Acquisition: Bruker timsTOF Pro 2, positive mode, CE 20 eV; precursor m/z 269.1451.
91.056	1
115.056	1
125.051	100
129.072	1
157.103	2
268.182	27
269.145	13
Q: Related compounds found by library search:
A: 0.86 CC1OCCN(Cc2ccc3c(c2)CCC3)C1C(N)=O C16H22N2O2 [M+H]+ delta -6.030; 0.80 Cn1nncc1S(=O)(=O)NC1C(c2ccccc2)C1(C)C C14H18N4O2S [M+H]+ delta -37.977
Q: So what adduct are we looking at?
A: [M+H-NH3]+
Q: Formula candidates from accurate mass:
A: C17H20FN3 (+0.9 ppm), C7H18F3N9 (+2.3 ppm), C11H25ClFN3O2 (+8.6 ppm); 13 CHNOPSFCl formulas within 10 ppm
Q: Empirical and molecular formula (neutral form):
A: C17H20FN3
Q: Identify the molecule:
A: 1-[1-(3-fluoropyridin-2-yl)-4-phenylpiperidin-4-yl]methanamine
Q: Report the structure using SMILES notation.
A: NCC1(c2ccccc2)CCN(c2ncccc2F)CC1
